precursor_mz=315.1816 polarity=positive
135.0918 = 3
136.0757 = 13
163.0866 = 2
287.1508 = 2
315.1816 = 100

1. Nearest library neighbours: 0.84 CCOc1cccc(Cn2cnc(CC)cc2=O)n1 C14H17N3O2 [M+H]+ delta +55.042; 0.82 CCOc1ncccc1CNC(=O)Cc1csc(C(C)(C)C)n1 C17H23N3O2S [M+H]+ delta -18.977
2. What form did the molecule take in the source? [M+H]+
3. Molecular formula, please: C17H22N4O2
4. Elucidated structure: c1(CNC(=O)C2CCc3nc(C)[nH]c3C2)cccnc1OCC
5. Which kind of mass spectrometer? Orbitrap ID-X
6. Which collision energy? NCE 20
